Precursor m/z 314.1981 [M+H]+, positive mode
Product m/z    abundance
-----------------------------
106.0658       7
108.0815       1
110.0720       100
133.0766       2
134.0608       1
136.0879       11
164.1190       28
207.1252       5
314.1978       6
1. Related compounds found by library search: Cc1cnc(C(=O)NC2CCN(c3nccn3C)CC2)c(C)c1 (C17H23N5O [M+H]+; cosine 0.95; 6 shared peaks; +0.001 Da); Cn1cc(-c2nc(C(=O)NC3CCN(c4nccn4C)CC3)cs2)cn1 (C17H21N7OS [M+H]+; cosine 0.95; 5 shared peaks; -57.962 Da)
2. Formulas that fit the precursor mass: C17H23N5O (+1.8 ppm), C17H31NS2 (+3.3 ppm), C12H23F4N5 (+6.0 ppm), C12H29FN3O3P (-7.1 ppm), C14H27N5OS (-9.0 ppm); 17 CHNOPSFCl formulas within 10 ppm
3. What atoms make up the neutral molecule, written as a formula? C17H23N5O
4. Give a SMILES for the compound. c1cc(C)c(C)nc1C(=O)NC1CCN(c2nccn2C)CC1
5. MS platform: Bruker timsTOF Pro 2
6. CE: 40 eV
7. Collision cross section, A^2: 178.4
